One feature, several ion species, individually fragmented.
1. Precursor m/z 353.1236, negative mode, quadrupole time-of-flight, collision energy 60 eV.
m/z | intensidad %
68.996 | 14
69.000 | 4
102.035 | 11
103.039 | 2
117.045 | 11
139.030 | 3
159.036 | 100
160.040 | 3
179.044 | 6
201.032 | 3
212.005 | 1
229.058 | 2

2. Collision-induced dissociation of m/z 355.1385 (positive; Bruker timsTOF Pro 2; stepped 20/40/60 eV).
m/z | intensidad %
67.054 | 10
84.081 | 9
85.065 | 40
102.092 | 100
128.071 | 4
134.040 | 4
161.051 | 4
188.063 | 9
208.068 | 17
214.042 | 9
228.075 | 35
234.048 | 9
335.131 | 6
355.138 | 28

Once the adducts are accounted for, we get 354.1309 from 353.1236 as [M-H]-, 354.1312 from 355.1385 as [M+H]+.
Formula	C16H17F3N4O2
Fragments	from the [M+H]+ precursor, 228.075 C10H9F3N3+, 208.068 C10H8F2N3+, 102.092 C5H12NO+, 85.065 C5H9O+, 67.054 C5H7+
Smiles	O=C(NCC1CCCO1)Nc1cnn(-c2ccccc2)c1C(F)(F)F
